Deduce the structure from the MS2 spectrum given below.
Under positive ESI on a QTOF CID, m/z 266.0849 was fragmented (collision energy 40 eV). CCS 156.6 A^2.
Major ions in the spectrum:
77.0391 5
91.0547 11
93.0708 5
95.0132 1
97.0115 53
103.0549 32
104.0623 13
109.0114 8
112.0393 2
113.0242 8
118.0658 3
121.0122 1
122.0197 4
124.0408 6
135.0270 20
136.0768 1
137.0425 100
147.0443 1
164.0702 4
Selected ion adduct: [M+H]+. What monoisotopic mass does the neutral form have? 265.0773. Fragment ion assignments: 137.0425 C8H9S+; 135.0270 C8H7S+; 97.0115 C5H5S+. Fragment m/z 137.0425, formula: C8H9S+. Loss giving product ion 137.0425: C5H7NO3. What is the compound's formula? C13H15NO3S. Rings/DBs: 7. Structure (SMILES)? N1(C(=O)C2CC2C(=O)O)CCCC1c1ccsc1.
